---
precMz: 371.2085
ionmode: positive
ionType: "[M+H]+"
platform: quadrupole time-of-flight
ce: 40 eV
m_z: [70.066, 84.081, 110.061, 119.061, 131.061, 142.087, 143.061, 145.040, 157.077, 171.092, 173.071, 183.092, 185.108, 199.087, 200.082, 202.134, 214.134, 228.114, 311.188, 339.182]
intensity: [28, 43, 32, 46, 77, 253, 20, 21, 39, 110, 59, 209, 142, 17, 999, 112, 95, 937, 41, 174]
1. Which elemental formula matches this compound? C20H26N4O3
2. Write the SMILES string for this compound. COC(=O)N1CCCC(C(=O)N2CCC(c3c[nH]c4ncccc34)CC2)C1
3. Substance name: methyl 3-(4-{1H-pyrrolo[2,3-b]pyridin-3-yl}piperidine-1-carbonyl)piperidine-1-carboxylate
